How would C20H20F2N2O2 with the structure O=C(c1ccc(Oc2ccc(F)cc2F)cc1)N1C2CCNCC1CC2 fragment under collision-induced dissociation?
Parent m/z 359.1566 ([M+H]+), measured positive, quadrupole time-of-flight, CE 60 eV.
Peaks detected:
above 30% of base peak: 151.0357 177.0516 [C11H7F2+]. 5-30%: 157.0453 [C11H6F+] 233.0418 [C13H7F2O2+]. below 5%: 204.0387 [C12H6F2O+] 205.0462 [C12H7F2O+].
